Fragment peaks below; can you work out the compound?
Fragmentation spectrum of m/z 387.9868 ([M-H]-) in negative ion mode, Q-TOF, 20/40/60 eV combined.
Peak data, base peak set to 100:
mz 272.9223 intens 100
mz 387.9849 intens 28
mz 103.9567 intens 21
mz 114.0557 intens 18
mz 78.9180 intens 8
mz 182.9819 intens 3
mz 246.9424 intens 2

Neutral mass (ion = [M-H]-): 387.9868 + 1.0073 = 388.9941 Da.
Elemental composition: C14H16BrNO5S, +2.1 ppm, RDBE 7.
Identify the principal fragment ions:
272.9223 C9H6BrO3S-, loss of C5H9NO2
114.0557 C5H8NO2-, loss of C9H7BrO3S
103.9567 C2O3S-, loss of C12H15BrNO2
78.9180 Br-, loss of C14H15NO5S; bromide
Observed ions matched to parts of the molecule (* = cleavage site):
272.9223 *C(=O)CS(=O)(=O)Cc1ccc(Br)cc1
114.0557 *N1CCC(C(=O)O)C1
103.9567 *C(=O)CS(*)(=O)=O
Solution: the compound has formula C14H16BrNO5S and SMILES O=C(O)C1CCN(C(=O)CS(=O)(=O)Cc2ccc(Br)cc2)C1.
